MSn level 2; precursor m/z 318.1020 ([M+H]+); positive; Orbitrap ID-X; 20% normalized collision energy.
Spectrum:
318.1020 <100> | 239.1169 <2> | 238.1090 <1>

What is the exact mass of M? 317.0946
Candidate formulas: C14H15N5O2S (+0.2 ppm), C9H19NO11 (-3.4 ppm), C12H22Cl2FNO3 (-4.3 ppm); 28 CHNOPSFCl formulas within 5 ppm
What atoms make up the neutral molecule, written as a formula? C14H15N5O2S
Substructures: sulfone, aniline nitrogen, benzene ring, imidazole, pyrimidine
Deduced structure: CCn1cnc2c(Nc3ccc(S(C)(=O)=O)cc3)ncnc21
